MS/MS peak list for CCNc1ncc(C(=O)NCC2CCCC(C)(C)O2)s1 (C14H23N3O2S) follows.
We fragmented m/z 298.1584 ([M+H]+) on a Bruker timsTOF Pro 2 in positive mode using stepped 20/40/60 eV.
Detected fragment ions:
intense [> 30 %] | 298.1593 [C14H24N3O2S+],155.0280 [C6H7N2OS+]
moderate [5–30 %] | 101.0173 [C3H5N2S+],129.0488 [C5H9N2S+],127.0331 [C5H7N2S+]
faint [≤ 5 %] | 99.0018 [C3H3N2S+],100.0093 [C3H4N2S+],109.1019 [C8H13+],74.0070,126.9967 [C4H3N2OS+]
Ion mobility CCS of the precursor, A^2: 180.1
